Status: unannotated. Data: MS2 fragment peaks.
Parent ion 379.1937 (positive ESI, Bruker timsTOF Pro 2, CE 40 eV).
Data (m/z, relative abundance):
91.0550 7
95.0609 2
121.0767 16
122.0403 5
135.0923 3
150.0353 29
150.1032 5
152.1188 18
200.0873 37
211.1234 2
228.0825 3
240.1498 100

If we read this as [M+H]+, the neutral should be 379.1937 - 1.0073 = 378.1864 Da.
Of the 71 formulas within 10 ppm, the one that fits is C22H23FN4O (+2.2 ppm, RDBE 13).
Formulas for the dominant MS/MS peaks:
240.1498 C15H18N3+, loss of C7H6FNO
200.0873 C13H11FN+, loss of C9H13N3O
152.1188 C8H14N3+, loss of C14H10FNO
150.0353 C8H5FNO+, loss of C14H19N3
122.0403 C7H5FN+, loss of C15H19N3O
Fragment-to-structure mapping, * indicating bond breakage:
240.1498 *C(c1ccccc1)N1CCC(c2ccn[nH]2)CC1
152.1188 *N1CCC(c2ccn[nH]2)CC1
150.0353 *C(*)C(=O)Nc1ccc(F)cc1
Note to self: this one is O=C(Nc1ccc(F)cc1)C(c1ccccc1)N1CCC(c2ccn[nH]2)CC1, C22H23FN4O.
